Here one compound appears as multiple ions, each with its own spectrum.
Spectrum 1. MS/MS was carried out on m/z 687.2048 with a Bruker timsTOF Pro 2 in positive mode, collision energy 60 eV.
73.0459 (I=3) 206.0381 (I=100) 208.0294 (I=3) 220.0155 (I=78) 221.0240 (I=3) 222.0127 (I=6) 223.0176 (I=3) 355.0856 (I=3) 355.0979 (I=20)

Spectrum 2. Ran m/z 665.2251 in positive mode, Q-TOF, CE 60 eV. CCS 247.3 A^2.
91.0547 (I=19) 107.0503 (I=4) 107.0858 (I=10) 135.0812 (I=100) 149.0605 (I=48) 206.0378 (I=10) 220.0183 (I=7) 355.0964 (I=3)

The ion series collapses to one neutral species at 332.1078 from 687.2048 as [2M+Na]+, 332.1089 from 665.2251 as [2M+H]+.
1. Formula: C18H20O4S
2. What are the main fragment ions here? from the [2M+Na]+ precursor, 355.0979 C18H20NaO4S+; 222.0127 C14H6OS+; 221.0240 C9H10NaO3S+; 206.0381 C9H11NaO2S+
3. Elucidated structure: CCOc1ccccc1CS(=O)Cc1cccc2c1OCCO2
